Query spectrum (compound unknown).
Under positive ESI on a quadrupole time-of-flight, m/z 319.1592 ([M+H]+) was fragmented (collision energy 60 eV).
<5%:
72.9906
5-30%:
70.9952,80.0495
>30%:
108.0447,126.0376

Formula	C16H22N4OS
Smiles	CCc1nc(CN2CCN(C(=O)c3c[nH]cc3C)CC2)cs1
Name	1-[(2-ethyl-1,3-thiazol-4-yl)methyl]-4-(4-methyl-1H-pyrrole-3-carbonyl)piperazine
